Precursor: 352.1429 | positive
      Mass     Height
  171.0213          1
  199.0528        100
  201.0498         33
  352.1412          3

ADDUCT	[M+H]+
FORMULA	C17H22ClN3O3
FRAGMENTS	199.0528 C10H12ClO2+
SMILES	CCOc1cc(CNC2CC(O)C2n2cccn2)cc(Cl)c1OC
INSTRUMENT	Bruker timsTOF Pro 2
COLLISION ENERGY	20 eV
CCS	184.9
